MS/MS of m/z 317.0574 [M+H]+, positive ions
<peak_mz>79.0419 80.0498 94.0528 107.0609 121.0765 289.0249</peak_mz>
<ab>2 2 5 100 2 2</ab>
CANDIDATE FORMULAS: C7H11ClF2N6O4 (+0.9 ppm), C9H13N6O3PS (-2.0 ppm), C13H11F3N2O2S (+2.5 ppm), C8H18ClN4O3PS (-7.8 ppm), C10H7F3N6O3 (-9.6 ppm); 82 CHNOPSFCl formulas within 10 ppm
FORMULA: C13H11F3N2O2S
SMILES: c1(S(=O)(=O)N(CC)c2ccncc2)cc(F)c(F)c(F)c1
INSTRUMENT: Bruker timsTOF Pro 2
COLLISION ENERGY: 40 eV
CCS: 165.8
